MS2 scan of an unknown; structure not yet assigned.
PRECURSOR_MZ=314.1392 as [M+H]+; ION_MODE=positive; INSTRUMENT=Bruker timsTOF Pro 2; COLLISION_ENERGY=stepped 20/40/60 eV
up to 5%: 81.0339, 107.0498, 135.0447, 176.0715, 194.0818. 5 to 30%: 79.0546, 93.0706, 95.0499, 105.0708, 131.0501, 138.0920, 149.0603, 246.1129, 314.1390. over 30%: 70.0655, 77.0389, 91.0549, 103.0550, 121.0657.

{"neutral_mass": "313.1314", "precursor_ion": "C18H20NO4+", "fragments": "121.0657 C8H9O+, 77.0389 C6H5+, 70.0655 C4H8N+", "diagnostic_ions": "91.0549 = benzyl/tropylium; 77.0389 = phenyl; 70.0655 = pyrrolinium (proline/pyrrolidine immonium)", "formula": "C18H19NO4", "rdbe": "10", "groups": "carboxylic acid; amide; benzene ring; pyrrolidine; furan", "smiles": "O=C(O)c1ccc(CCC(=O)N2CCCC2c2ccco2)cc1"}
